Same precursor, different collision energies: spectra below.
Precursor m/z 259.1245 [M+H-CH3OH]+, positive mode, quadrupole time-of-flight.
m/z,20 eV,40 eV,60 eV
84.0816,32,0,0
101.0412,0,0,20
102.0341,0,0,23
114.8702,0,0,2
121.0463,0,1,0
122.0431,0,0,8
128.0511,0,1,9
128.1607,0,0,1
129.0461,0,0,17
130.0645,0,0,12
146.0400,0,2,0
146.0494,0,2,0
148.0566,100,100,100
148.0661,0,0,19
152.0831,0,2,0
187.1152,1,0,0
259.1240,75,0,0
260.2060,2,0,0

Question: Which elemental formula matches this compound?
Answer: C16H19FN2O2
Question: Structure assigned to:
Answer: 2-(6-fluoro-1H-indol-3-yl)-N-[(1R,2S)-2-(methoxymethyl)cyclobutyl]acetamide
Question: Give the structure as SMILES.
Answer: COCC1CCC1NC(=O)Cc1c[nH]c2cc(F)ccc12
